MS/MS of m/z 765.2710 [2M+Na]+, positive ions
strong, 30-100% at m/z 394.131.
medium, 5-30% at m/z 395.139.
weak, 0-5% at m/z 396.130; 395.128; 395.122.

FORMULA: C18H21N5O2S
INSTRUMENT: Bruker timsTOF Pro 2
COLLISION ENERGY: 40 eV
CCS: 262.4
